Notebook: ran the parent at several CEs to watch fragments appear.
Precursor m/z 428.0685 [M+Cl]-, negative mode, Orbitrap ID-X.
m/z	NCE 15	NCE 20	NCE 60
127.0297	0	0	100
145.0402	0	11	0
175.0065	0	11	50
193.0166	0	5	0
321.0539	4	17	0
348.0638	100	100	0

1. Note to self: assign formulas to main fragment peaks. 321.0539 C17H10ClN4O-; 175.0065 C9H4ClN2-; 145.0402 C8H5N2O-; 127.0297 C8H3N2-
2. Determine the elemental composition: C20H16ClN5O2
3. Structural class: Benzene and substituted derivatives / Benzonitriles
4. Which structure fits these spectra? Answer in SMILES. Cc1c(NC(c2nnc(-c3ccc(C#N)cc3)o2)C(C)O)ccc(C#N)c1Cl
